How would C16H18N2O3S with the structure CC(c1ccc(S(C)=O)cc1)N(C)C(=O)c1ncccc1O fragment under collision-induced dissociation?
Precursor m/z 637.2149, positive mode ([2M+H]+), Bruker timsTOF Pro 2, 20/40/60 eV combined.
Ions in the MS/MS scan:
m/z	Relative	assignment
167.053	100	C9H11OS+
153.066	24	C7H9N2O2+
121.065	16
Ion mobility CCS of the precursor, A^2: 226.1
